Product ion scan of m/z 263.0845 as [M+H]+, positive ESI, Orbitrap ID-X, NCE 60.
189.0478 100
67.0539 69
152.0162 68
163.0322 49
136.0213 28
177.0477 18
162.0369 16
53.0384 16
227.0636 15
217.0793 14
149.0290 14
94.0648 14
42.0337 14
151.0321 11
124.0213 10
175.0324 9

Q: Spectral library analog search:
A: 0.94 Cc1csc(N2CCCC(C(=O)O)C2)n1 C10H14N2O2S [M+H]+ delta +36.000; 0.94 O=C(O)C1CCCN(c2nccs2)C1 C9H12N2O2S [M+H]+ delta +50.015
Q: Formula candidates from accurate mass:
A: C13H14N2O2S (-1.4 ppm), C7H13F3N2O5 (-1.7 ppm), C10H12F2N2O4 (+2.7 ppm), C8H17F2O5P (-3.6 ppm); 18 CHNOPSFCl formulas within 5 ppm
Q: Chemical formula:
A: C13H14N2O2S
Q: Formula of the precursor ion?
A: C13H15N2O2S+
Q: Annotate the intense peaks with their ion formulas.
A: 227.0636 C13H11N2S+, 189.0478 C10H9N2S+, 177.0477 C9H9N2S+, 163.0322 C8H7N2S+, 162.0369 C9H8NS+, 136.0213 C7H6NS+, 67.0539 C5H7+, 53.0384 C4H5+
Q: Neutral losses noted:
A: H4O2 (two waters) to 227.0636
Q: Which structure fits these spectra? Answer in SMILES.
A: O=C(O)C1CCCN(c2nc3ccccc3s2)C1
